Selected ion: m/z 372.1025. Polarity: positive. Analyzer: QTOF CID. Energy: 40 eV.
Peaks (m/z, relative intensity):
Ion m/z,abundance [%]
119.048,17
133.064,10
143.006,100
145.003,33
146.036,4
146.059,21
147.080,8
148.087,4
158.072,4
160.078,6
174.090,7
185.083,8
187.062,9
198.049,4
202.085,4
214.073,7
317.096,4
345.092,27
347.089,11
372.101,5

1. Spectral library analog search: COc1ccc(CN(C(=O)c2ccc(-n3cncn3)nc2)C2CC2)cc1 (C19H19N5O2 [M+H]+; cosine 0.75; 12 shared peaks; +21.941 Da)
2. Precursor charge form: [M+H]+
3. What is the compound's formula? C18H15ClFN5O
4. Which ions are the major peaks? 214.073 C10H8N5O+; 198.049 C10H10ClFN+; 187.062 C9H7N4O+; 174.090 C11H12NO+; 146.059 C9H8NO+; 143.006 C7H5ClF+
5. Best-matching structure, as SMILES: O=C(c1ccnc(-n2cncn2)c1)N(Cc1c(F)cccc1Cl)C1CC1
